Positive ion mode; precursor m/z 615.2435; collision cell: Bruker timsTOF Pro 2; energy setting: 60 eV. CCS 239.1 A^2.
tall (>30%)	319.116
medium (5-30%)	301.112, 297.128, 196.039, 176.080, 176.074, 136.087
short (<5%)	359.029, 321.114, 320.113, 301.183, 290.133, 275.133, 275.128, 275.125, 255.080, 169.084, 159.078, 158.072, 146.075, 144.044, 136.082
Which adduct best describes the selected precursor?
[2M+Na]+
Proposed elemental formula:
C16H16N4O2
Identify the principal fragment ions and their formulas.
319.116 C16H16N4NaO2+; 176.080 C7H11N3NaO+; 144.044 C9H6NO+; 136.087 C7H10N3+
Substructure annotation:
ester; benzene ring; indole
Connectivity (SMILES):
n1(C2CC2)c(C)nnc1COC(=O)c1cccc2cc[nH]c12
